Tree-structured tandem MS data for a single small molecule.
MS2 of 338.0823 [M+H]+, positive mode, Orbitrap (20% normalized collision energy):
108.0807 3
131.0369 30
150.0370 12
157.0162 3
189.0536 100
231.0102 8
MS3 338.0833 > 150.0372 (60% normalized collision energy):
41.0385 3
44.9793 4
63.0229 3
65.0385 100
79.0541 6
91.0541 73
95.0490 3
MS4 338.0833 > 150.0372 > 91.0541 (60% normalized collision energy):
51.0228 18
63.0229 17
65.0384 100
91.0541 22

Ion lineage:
C14H17ClN5OS+ -(C6H9ClN4O)-> C8H8NS+ -(CHNS)-> C7H7+
1. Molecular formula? C14H16ClN5OS
2. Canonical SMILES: Cc1ccc(NC(=S)NNC(=O)c2c(Cl)c(C)nn2C)cc1
3. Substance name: 2-[(4-chloro-1,3-dimethyl-1H-pyrazol-5-yl)carbonyl]-N-(4-methylphenyl)hydrazinecarbothioamide
